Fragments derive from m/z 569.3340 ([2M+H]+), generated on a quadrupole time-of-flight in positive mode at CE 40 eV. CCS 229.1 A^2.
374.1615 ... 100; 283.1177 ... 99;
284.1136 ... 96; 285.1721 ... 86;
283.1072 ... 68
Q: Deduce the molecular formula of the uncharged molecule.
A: C16H20N4O
Q: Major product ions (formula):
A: 285.1721 C16H21N4O+
